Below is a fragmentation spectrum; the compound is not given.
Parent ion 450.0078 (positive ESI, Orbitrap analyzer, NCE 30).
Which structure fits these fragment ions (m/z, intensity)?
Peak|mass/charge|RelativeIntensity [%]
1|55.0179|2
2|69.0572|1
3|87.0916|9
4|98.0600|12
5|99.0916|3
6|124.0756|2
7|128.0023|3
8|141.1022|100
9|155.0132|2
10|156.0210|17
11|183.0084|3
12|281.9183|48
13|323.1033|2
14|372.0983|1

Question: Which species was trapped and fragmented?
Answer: [M+H]+
Question: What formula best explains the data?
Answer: C15H17ClIN3O3
Question: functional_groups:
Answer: amide, phenol, aniline nitrogen, benzene ring, piperazine, aryl chloride
Question: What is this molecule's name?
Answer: K-Ras(G12C) inhibitor 12
Question: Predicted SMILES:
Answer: C=CC(=O)N1CCN(C(=O)CNc2cc(I)c(Cl)cc2O)CC1
